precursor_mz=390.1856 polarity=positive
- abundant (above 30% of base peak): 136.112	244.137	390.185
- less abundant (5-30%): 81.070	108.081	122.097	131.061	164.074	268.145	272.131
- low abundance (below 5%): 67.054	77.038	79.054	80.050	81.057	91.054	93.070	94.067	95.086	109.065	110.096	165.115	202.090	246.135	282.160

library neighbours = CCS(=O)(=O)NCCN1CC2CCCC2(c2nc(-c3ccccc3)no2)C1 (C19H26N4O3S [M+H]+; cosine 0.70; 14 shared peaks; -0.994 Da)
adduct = [M+H]+
formula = C20H27N3O3S
fragments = 268.145 C16H18N3O+, 244.137 C12H22NO2S+, 164.074 C6H14NO2S+, 136.112 C9H14N+, 131.061 C8H7N2+, 122.097 C8H12N+, 108.081 C7H10N+, 81.070 C6H9+
groups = sulfone, tertiary amine, benzene ring, pyrrolidine
smiles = CCCS(=O)(=O)CCN1CC2CCCC2(c2nc(-c3ccccc3)no2)C1
name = 5-[(3aS,6aS)-2-[2-(propane-1-sulfonyl)ethyl]-octahydrocyclopenta[c]pyrrol-3a-yl]-3-phenyl-1,2,4-oxadiazole
instrument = Bruker timsTOF Pro 2
collision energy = 20/40/60 eV combined
ccs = 191.6
